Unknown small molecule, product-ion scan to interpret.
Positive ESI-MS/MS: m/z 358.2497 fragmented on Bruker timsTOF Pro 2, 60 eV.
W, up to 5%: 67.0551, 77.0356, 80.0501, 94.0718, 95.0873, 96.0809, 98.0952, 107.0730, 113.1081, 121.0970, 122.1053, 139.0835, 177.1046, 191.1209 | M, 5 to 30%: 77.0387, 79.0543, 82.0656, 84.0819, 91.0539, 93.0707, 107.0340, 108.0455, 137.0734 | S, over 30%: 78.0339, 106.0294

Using [M+H]+, the arithmetic 358.2497 - 1.0073 gives 357.2424 Da for M.
Within 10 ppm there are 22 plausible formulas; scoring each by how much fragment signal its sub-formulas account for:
C14H31N9S +0.3 ppm, 95%
C21H31N3O2 +2.2 ppm, 96%
C14H28FN9O +6.5 ppm, 96%
C16H29F2N7 -7.9 ppm, 91%
C17H27N9 +9.7 ppm, 92%
Result: C21H31N3O2 (+2.2 ppm, RDBE 8). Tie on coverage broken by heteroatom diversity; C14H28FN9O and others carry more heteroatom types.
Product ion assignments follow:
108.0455 C6H6NO+, loss of C15H26N2O
106.0294 C6H4NO+, loss of C15H28N2O
93.0707 C7H9+, loss of C14H23N3O2
79.0543 C6H7+, loss of C15H25N3O2
78.0339 C5H4N+, loss of C16H28N2O2
Explained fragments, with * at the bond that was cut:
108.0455 *C(=O)c1cccnc1
106.0294 *C(=O)c1cccnc1
78.0339 *c1cccnc1
The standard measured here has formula C21H31N3O2 and structure CN(CC1CCN(C(=O)CCCC2CCCC2)C1)C(=O)c1cccnc1.
